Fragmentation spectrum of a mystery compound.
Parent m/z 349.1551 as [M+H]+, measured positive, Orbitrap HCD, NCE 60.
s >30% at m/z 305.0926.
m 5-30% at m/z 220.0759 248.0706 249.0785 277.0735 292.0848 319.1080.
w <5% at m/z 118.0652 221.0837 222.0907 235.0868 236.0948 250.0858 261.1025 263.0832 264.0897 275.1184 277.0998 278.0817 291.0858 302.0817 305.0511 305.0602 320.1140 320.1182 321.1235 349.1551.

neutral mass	348.1474
precursor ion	C21H21N2O3+
fragments	319.1080 C19H15N2O3+, 305.0926 C18H13N2O3+, 292.0848 C17H12N2O3+, 277.0735 C17H11NO3+, 264.0897 C16H12N2O2+, 249.0785 C16H11NO2+, 248.0706 C16H10NO2+, 220.0759 C15H10NO+
formula	C21H20N2O3
rdbe	13
groups	aniline nitrogen; benzene ring
smiles	CCN(CC)c1cc2oc(=O)c(-c3nc4ccccc4o3)cc2cc1C
name	EMI56
